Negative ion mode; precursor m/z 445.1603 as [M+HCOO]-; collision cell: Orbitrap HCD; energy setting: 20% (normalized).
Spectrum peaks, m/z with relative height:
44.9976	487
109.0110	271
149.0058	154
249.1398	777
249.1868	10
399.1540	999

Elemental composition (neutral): C22H25FN2O2S. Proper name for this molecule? N-[(3-FLUOROPHENYL)METHYL]-3-METHYL-1-[2-(PHENYLSULFANYL)ACETYL]PIPERIDINE-3-CARBOXAMIDE. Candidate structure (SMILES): CC1(C(=O)NCc2cccc(F)c2)CCCN(C(=O)CSc2ccccc2)C1.
